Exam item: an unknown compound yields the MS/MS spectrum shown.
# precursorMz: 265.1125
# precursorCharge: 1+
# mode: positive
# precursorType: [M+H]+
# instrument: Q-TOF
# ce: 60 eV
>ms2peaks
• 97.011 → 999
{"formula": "C12H16N4OS", "smiles": "Cn1cnnc1C1CN(Cc2cccs2)CCO1"}
